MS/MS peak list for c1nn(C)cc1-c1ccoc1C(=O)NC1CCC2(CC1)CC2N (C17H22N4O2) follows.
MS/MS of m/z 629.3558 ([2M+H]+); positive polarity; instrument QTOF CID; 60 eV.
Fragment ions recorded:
91.0547 5
107.0858 8
119.0599 2
124.1124 23
167.1289 2
175.0505 100
188.1053 2
192.0781 14
253.1335 2
315.1799 4
CCS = 269.1
